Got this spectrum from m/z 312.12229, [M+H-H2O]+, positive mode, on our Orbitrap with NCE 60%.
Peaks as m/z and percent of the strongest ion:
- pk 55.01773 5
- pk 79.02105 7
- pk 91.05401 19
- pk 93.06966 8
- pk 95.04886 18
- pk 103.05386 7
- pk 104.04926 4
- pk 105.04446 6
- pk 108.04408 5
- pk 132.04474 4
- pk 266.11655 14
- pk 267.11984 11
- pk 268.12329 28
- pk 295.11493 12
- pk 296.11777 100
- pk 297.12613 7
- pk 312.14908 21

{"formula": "C18H19NO5"}
